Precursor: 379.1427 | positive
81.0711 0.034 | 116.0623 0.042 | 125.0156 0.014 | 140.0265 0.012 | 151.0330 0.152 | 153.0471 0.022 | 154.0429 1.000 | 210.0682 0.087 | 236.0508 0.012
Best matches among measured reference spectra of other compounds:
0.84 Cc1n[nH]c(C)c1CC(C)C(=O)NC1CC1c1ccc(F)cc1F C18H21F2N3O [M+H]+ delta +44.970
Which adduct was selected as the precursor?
[M+H]+
Elemental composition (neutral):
C19H23ClN2O4
List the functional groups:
carboxylic acid, amide, lactam, benzene ring, aryl chloride
Top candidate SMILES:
CN1C(=O)CC(C(=O)NC2CCC(C(=O)O)CC2)C1c1cccc(Cl)c1
Instrument:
Bruker timsTOF Pro 2
CE:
40 eV
CCS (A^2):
202.0
